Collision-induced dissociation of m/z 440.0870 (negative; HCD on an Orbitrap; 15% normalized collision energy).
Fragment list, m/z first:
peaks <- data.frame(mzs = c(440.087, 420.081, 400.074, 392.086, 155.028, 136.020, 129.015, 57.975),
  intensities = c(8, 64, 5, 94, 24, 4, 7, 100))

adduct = [M-H]-
formula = C22H17F2N3O3S
smiles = Cc1nc2scc(-c3cccc(NC(=O)COc4ccc(F)cc4F)c3)n2c(=O)c1C
